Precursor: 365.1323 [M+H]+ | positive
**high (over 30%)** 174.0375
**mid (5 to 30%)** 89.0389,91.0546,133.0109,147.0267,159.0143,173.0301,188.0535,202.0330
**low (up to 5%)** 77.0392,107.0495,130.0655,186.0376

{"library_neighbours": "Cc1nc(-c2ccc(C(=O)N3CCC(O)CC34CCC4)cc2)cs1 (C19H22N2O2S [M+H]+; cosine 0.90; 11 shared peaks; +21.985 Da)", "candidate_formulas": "C21H20N2O2S (+1.3 ppm), C10H17FN8O6 (-1.3 ppm), C11H27ClFN4O2PS (-4.0 ppm); 116 CHNOPSFCl formulas within 10 ppm", "formula": "C21H20N2O2S", "groups": "amide; benzene ring; thiazole", "smiles": "Cc1nc(-c2cccc(C(=O)N3CC(COc4ccccc4)C3)c2)cs1", "instrument": "Bruker timsTOF Pro 2", "collision_energy": "60 eV", "ccs": "189.8"}
